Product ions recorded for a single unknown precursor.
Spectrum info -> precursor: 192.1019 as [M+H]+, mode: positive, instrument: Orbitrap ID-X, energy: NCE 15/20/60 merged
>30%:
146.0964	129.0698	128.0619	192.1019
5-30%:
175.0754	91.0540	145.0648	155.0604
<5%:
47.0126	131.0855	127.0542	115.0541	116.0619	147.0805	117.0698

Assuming [M+H]+, subtracting the adduct gives 192.1019 - 1.0073 = 191.0946 Da for the neutral.
Within 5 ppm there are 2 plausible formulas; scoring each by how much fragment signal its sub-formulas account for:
C11H13NO2 0.0 ppm, 97%
C6H14ClN5 +4.5 ppm, 0%
Note: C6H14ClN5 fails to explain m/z 146.0964, but C11H13NO2 accounts for it as C10H12N+.
The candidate C11H13NO2 wins on explained fragment intensity; error 0.0 ppm, RDBE 6.
Working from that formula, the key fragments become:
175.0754 C11H11O2+, loss of ammonia (H3N)
146.0964 C10H12N+, loss of formic acid (or H2O + CO) (CH2O2)
145.0648 C10H9O+, loss of CH5NO
131.0855 C10H11+, loss of CH3NO2
129.0698 C10H9+, loss of CH5NO2
128.0619 C10H8+, loss of CH6NO2
91.0540 C7H7+, loss of C4H7NO2; benzyl/tropylium
47.0126 CH3O2+, loss of C10H11N
Which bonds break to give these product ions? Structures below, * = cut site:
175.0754 *C1(C(=O)O)CCc2ccccc2C1
146.0964 *C1(N)CCc2ccccc2C1
131.0855 *C1(*)CCc2ccccc2C1
129.0698 *C1(*)CCc2ccccc2C1
These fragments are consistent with 2-Aminotetralin-2-carboxylic acid, C11H13NO2 (NC1(C(=O)O)CCc2ccccc2C1).
